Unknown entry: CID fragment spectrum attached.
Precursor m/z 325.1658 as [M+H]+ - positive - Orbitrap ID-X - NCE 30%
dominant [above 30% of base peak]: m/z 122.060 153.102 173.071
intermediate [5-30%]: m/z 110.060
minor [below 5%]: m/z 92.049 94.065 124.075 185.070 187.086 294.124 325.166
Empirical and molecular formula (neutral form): C18H20N4O2
Inferred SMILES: COc1ncccc1CN(C)C(=O)CCc1nc2ccccc2[nH]1
Can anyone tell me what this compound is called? 3-(1H-1,3-BENZODIAZOL-2-YL)-N-[(2-METHOXYPYRIDIN-3-YL)METHYL]-N-METHYLPROPANAMIDE
